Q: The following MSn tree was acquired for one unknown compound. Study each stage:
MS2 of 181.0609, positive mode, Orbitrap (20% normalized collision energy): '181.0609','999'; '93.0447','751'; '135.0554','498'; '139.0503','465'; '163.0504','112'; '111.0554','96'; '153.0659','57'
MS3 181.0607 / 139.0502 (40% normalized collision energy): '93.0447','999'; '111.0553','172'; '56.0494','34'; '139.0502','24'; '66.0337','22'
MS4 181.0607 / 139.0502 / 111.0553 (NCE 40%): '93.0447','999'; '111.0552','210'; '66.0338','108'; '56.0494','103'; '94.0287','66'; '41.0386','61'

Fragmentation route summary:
C8H9N2O3+, minus C2H2O gives C6H7N2O2+, minus CO gives C5H7N2O+
Selected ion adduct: [M+H]+. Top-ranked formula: C8H8N2O3. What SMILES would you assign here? CC(=O)Nc1cccc(C(=O)O)n1. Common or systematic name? 6-Acetamidopicolinic acid.
